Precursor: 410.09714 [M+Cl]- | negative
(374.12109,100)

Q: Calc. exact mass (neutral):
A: 375.1286
Q: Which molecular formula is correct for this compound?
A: C15H25N3O4S2
Q: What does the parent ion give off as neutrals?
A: ClH (hydrogen chloride) to 374.12109
Q: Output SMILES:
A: CC(C)(NS(C)(=O)=O)C(=O)NCC(c1cccs1)N1CCOCC1
Q: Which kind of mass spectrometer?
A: Orbitrap ID-X
Q: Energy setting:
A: NCE 20%
